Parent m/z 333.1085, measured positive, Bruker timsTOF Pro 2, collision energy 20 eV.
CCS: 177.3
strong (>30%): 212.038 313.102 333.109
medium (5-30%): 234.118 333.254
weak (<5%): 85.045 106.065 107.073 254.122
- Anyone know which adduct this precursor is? [M+H]+
- State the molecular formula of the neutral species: C14H18F2N2O3S
- Note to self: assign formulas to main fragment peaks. 313.102 C14H18FN2O3S+; 212.038 C9H10NO3S+
- Functional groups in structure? amide; aniline nitrogen; sulfonamide; benzene ring
- Structure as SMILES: Cc1ccc(C(=O)NCC2CC(F)(F)C2)cc1NS(C)(=O)=O
